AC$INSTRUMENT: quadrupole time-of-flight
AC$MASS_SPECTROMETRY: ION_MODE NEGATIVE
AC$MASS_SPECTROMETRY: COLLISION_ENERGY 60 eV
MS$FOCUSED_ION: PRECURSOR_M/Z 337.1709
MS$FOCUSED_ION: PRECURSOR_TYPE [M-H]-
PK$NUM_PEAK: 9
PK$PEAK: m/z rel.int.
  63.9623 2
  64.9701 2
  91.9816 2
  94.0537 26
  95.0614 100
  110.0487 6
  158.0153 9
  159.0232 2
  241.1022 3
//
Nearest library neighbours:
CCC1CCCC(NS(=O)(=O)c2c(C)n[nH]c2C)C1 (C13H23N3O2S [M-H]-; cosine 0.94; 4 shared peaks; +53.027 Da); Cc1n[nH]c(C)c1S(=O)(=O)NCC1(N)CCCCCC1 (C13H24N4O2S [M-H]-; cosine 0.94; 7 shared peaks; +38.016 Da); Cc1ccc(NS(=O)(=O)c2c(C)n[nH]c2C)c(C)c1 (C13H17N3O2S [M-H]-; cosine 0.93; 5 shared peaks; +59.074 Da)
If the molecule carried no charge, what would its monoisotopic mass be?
338.1776
State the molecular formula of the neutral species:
C16H26N4O2S
Identify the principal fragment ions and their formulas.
158.0153 C5H6N2O2S-; 95.0614 C5H7N2-; 94.0537 C5H6N2-
What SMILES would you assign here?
Cc1n[nH]c(C)c1S(=O)(=O)NCC1(N)C2CC3CC(C2)CC1C3
Compound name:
N-[(2-aminoadamantan-2-yl)methyl]-3,5-dimethyl-1H-pyrazole-4-sulfonamide
